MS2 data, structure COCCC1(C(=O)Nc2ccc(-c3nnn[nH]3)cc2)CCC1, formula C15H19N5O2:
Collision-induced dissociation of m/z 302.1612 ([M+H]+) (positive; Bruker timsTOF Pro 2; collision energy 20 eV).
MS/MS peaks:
#Product m/z,I(rel)
302.1614,35.2
270.1335,15.3
259.1447,100.0
242.1298,57.9
214.0973,39.2
141.0921,65.2
113.0969,80.3
81.0702,68.7
Collision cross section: 178.1
